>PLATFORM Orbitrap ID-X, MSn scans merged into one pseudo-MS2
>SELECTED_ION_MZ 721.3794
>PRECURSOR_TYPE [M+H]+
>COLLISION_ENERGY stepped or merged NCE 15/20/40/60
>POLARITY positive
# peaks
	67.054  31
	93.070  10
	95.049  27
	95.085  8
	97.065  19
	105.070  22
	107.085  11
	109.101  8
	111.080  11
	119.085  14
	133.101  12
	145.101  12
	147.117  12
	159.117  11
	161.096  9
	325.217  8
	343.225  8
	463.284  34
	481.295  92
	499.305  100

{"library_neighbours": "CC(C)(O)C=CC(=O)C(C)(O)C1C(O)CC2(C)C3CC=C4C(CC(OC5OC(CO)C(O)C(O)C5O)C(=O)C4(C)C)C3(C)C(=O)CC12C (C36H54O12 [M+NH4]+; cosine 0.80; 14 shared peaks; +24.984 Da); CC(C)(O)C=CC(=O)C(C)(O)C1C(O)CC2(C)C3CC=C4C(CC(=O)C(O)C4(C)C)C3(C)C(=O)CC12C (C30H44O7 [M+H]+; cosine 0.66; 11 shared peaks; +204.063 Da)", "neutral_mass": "720.3721", "formula": "C38H56O13", "np_class": "Terpenoids; Triterpenoids", "smiles": "CC(=O)OC(C)(C)C=CC(=O)C(C)(O)C1C(O)CC2(C)C3CC=C4C(CC(OC5OC(CO)C(O)C(O)C5O)C(=O)C4(C)C)C3(C)C(=O)CC12C", "name": "Arvenin I", "reported_from": "Citrullus colocynthis, Iberis umbellata"}
